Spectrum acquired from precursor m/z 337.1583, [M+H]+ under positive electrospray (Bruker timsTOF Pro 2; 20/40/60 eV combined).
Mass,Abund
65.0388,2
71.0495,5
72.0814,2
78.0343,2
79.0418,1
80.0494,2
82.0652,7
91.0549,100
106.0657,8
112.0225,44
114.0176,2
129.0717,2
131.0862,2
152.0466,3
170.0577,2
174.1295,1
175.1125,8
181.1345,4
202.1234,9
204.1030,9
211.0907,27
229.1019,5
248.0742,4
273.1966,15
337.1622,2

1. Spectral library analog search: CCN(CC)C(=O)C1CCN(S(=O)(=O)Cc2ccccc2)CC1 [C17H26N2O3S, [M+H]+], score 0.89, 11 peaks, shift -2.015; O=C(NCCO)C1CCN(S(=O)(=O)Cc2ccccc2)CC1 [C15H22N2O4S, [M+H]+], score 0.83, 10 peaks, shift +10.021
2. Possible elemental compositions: C17H24N2O3S (+0.8 ppm), C20H20F4 (+2.7 ppm), C12H19F3N6O2 (-3.4 ppm), C14H23ClF2N4O (-5.4 ppm); 50 CHNOPSFCl formulas within 10 ppm
3. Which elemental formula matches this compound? C17H24N2O3S
4. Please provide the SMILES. CN(C(=O)C1CCN(S(=O)(=O)Cc2ccccc2)CC1)C1CC1
5. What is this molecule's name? N-cyclopropyl-N-methyl-1-phenylmethanesulfonylpiperidine-4-carboxamide
